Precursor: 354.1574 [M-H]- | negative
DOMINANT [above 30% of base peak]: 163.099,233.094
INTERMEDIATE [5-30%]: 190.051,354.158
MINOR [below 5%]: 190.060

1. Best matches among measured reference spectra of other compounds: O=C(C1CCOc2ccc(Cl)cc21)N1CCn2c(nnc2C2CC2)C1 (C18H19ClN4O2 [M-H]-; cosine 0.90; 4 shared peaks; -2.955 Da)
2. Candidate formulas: C17H29Cl2F2N (+0.5 ppm), C18H21N5O3 (+0.7 ppm), C18H29NO2S2 (+2.0 ppm), C15H27F2NO4S (+5.0 ppm), C16H31Cl2NO3 (-9.6 ppm); 47 CHNOPSFCl formulas within 10 ppm
3. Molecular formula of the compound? C18H21N5O3
4. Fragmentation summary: 233.094 C12H13N2O3-, 190.051 C10H8NO3-, 163.099 C8H11N4-
5. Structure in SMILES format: COc1cccc(C(=O)NCC(=O)N2CCn3c(nnc3C3CC3)C2)c1
6. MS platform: Bruker timsTOF Pro 2
7. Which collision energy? 20 eV
8. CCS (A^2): 186.2
